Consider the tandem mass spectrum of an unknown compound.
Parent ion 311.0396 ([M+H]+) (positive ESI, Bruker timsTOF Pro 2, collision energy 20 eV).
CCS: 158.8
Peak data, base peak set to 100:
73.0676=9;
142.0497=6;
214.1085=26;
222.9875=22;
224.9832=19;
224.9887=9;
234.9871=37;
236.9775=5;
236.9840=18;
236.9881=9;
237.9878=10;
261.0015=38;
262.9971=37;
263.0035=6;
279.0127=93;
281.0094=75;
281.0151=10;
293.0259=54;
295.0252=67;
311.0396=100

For [M+H]+ the neutral molecule weighs 311.0396 - 1.0073 = 310.0323.
The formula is C13H15BrN2O2 (+2.0 ppm, RDBE 7).
Fragment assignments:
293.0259 C13H14BrN2O+, loss of water (H2O)
279.0127 C12H12BrN2O+, loss of methanol (CH4O)
261.0015 C12H10BrN2+, loss of CH6O2
237.9878 C10H9BrNO+, loss of C3H7NO
234.9871 C10H8BrN2+, loss of C3H8O2
222.9875 C9H8BrN2+, loss of C4H8O2
214.1085 C13H14N2O+, loss of BrH2O
Fragmentation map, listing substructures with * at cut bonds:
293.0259 *CC1CC(OC)CN1c1ccc(C#N)cc1Br
261.0015 *CC1CC(*)CN1c1ccc(C#N)cc1Br
214.1085 *CC1CC(OC)CN1c1ccc(C#N)cc1*
We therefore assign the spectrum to COC1CC(CO)N(c2ccc(C#N)cc2Br)C1, a compound of formula C13H15BrN2O2.
